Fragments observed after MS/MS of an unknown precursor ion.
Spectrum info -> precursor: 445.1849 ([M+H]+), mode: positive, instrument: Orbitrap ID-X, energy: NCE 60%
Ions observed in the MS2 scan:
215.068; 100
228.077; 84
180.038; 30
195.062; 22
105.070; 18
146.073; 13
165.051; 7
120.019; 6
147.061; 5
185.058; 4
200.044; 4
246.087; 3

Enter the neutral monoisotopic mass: 444.1773
Assigned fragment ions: 228.077 C12H10N3O2+; 215.068 C11H10F3O+; 195.062 C11H9F2O+
What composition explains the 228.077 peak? C12H10N3O2+
Determine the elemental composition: C23H23F3N4O2
Substructures: amide, methoxy, aniline nitrogen, benzene ring, pyrazole, trifluoromethyl
Structure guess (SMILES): COc1ccc(C2CC(C(F)(F)F)n3ncc(C(=O)NCCc4ccccc4)c3N2)cc1
